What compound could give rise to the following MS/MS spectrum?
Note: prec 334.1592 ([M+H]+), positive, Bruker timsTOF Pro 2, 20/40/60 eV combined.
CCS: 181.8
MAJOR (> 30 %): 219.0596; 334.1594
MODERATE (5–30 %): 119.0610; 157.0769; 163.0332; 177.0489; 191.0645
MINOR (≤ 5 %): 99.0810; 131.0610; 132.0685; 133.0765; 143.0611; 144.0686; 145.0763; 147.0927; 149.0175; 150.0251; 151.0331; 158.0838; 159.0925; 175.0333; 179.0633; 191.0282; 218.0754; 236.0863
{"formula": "C17H23N3O2S", "smiles": "CCn1c(SCC(=O)NC2(C)CCCOC2)nc2ccccc21"}
